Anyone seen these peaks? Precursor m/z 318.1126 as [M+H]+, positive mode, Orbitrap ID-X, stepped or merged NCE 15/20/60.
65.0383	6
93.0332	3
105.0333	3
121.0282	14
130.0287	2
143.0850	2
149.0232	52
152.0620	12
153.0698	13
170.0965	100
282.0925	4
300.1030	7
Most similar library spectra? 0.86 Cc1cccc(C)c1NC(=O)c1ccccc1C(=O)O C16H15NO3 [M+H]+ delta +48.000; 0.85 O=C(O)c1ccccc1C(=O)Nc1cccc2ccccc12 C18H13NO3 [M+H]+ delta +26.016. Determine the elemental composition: C20H15NO3. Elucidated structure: O=C(O)c1ccccc1C(=O)Nc1ccc(-c2ccccc2)cc1. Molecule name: Kartogenin.
